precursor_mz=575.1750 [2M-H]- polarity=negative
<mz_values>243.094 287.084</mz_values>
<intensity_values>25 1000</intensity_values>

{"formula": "C15H13FN2O3", "fragments": "287.084 C15H12FN2O3-", "groups": "carboxylic acid; amide; benzene ring; pyridine; aryl fluoride", "smiles": "CC(NC(=O)c1ccnc(C(=O)O)c1)c1ccc(F)cc1", "name": "4-{[1-(4-fluorophenyl)ethyl]carbamoyl}pyridine-2-carboxylic acid", "instrument": "Bruker timsTOF Pro 2", "collision_energy": "20 eV", "ccs": "230.3"}
